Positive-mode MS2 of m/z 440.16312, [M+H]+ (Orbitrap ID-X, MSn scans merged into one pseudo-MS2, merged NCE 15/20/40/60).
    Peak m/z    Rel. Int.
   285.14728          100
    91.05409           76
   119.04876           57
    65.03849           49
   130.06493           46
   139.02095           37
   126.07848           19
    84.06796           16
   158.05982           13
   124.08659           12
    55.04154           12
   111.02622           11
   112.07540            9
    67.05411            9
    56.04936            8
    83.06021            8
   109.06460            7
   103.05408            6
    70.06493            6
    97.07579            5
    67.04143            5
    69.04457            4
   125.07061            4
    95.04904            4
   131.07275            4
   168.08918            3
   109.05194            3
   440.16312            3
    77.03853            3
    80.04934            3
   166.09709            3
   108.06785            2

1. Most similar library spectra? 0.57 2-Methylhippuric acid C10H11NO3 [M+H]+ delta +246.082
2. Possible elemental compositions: C11H25F4N9OS2 (-0.3 ppm), C23H25N3O4S (-1.7 ppm), C23H28ClF2NOS (+2.3 ppm); 102 CHNOPSFCl formulas within 5 ppm
3. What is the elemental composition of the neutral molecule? C23H25N3O4S
4. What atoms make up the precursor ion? C23H26N3O4S+
5. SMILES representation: CC(=O)N1CCN(c2oc(-c3ccccc3C)nc2S(=O)(=O)c2ccc(C)cc2)CC1
